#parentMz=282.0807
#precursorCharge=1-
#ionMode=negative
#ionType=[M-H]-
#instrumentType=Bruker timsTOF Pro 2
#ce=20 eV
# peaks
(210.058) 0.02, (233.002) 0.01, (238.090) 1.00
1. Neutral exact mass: 283.0878
2. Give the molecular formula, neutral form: C13H17NO4S
3. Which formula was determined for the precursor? C13H16NO4S-
4. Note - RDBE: 6
5. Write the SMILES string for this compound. COCCC1(NC(=O)c2ccc(C(=O)O)s2)CCC1
6. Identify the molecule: 5-{[1-(2-methoxyethyl)cyclobutyl]carbamoyl}thiophene-2-carboxylic acid
